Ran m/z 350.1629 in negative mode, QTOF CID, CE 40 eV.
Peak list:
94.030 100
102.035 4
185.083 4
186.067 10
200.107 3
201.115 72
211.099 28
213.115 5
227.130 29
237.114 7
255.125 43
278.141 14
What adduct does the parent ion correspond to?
[M-H]-
What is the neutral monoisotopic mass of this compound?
351.1695
Molecular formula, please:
C19H21N5O2
Functional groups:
amide, benzene ring, pyridine
Give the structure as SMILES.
CC(Oc1cccnc1)C(=O)Nc1ccccc1-c1nc(C(C)C)n[nH]1
